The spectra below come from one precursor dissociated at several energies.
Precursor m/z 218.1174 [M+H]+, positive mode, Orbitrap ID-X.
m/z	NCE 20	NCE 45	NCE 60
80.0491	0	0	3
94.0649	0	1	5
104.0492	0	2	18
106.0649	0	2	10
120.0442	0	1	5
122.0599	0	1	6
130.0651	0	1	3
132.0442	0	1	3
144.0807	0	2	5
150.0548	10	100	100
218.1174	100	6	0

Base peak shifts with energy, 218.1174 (C13H16NO2+) first, then 150.0548 (C8H8NO2+) at the top of the ramp.
FORMULA: C13H15NO2
SMILES: C1CC2(C1)CC(C(=O)O)(c1cccnc1)C2
